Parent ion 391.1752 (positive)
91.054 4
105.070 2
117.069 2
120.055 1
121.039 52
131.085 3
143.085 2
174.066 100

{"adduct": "[M+H]+", "neutral_mass": "390.1692", "candidate_formulas": "C17H31ClN4S2 (+0.1 ppm), C18H26F3N2O2P (-1.2 ppm), C17H30F4OS2 (+1.3 ppm), C18H27FO8 (-2.7 ppm), C22H22N4O3 (-3.2 ppm); 55 CHNOPSFCl formulas within 5 ppm", "formula": "C22H22N4O3", "precursor_ion": "C22H23N4O3+", "fragments": "174.066 C9H8N3O+; 131.085 C10H11+; 91.054 C7H7+", "groups": "amide, benzene ring, pyridine", "smiles": "O=C(N1CC(c2nc(-c3ccncc3)no2)C1)C1(c2ccccc2)CCOCC1", "instrument": "Orbitrap ID-X", "collision_energy": "60% (normalized)"}
